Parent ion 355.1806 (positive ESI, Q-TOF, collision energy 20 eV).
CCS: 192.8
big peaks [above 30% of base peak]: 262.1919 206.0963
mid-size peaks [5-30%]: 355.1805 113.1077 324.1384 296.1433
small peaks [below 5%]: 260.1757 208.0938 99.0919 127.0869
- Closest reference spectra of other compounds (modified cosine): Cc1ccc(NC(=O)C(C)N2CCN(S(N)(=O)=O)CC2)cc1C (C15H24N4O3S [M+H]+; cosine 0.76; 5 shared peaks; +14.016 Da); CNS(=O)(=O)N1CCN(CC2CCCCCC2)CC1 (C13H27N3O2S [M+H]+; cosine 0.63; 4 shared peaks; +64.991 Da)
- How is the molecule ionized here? [M+H]+
- Give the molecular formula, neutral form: C16H26N4O3S
- Which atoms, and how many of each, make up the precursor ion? C16H27N4O3S+
- Which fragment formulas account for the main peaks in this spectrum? 324.1384 C15H22N3O3S+, 296.1433 C14H22N3O2S+, 262.1919 C15H24N3O+, 260.1757 C15H22N3O+, 113.1077 C6H13N2+
- What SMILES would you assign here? CCc1ccc(NC(=O)C(C)N2CCN(S(=O)(=O)NC)CC2)cc1
